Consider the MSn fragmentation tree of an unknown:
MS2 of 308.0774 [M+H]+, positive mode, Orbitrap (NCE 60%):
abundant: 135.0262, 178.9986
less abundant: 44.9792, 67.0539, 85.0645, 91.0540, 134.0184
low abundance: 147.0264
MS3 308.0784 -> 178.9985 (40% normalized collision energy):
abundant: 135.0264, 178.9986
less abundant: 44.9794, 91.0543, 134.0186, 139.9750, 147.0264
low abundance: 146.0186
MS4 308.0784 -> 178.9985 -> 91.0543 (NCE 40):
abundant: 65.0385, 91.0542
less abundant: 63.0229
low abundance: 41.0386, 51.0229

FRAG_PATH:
C15H18NO2S2+ -(C6H11NO2)-> C9H7S2+
Question: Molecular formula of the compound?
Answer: C15H17NO2S2
Question: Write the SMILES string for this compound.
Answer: O=C(NCc1cc(-c2ccsc2)cs1)C1CCOCC1
